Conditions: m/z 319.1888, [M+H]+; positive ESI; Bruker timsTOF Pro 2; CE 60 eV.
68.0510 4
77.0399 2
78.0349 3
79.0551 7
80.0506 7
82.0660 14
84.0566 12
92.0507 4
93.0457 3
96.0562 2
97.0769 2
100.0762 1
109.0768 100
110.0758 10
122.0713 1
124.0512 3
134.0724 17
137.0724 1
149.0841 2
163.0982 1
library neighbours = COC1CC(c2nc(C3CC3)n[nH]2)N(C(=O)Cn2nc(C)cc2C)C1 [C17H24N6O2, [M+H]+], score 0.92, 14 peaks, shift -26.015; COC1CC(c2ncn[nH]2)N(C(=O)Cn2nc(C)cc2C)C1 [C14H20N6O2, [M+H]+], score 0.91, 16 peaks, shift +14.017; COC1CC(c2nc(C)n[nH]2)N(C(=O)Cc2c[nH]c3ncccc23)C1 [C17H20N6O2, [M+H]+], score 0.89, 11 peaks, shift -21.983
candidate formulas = C10H25F3N6S (+0.5 ppm), C15H22N6O2 (+3.5 ppm), C14H26N2O6 (+7.7 ppm); 24 CHNOPSFCl formulas within 10 ppm
formula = C15H22N6O2
fragments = 134.0724 C7H8N3+, 109.0768 C6H9N2+, 82.0660 C5H8N+
rdbe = 8
groups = amide, methoxy, pyrrolidine, pyrazole
smiles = COC1CC(c2nc(C)n[nH]2)N(C(=O)Cn2nc(C)cc2C)C1
